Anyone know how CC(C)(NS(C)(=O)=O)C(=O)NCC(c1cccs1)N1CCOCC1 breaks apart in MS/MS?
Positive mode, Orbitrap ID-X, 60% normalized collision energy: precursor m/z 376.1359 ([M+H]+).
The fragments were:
166.0681: 3%,
151.0572: 12%,
149.0416: 7%,
136.0423: 65%,
135.0435: 3%,
126.0367: 89%,
117.0694: 6%,
109.0103: 4%,
105.0695: 3%,
99.0259: 14%,
97.0102: 19%,
93.0569: 8%,
88.0753: 7%,
58.9946: 3%,
58.0648: 100%
